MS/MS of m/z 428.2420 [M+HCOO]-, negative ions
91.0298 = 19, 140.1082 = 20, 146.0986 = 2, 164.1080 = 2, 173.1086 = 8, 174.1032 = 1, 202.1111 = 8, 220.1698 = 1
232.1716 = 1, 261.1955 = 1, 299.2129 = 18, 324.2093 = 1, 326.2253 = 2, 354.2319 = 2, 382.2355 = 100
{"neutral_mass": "383.2434", "formula": "C20H29N7O", "neutral_losses": "CH2O2 (formic acid from the adduct) to 382.2355", "groups": "amide, pyrrolidine", "smiles": "C1CCCCC1(C)C(=O)NCC12CCCC1CN(c1ccc3nnnn3n1)C2", "instrument": "Bruker timsTOF Pro 2", "collision_energy": "40 eV", "ccs": "204.3"}
